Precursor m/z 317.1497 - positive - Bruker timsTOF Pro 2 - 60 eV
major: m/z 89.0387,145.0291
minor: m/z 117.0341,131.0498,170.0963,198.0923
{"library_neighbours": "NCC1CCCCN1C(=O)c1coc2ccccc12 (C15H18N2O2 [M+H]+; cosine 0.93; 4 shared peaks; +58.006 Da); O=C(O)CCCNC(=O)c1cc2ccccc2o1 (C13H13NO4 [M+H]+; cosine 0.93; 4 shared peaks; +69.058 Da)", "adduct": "[M+H]+", "neutral_mass": "316.1423", "formula": "C17H20N2O4", "fragments": "145.0291 C9H5O2+; 89.0387 C7H5+", "smiles": "O=C(NC)C1(COC)CCCN1C(=O)c1cc2ccccc2o1"}
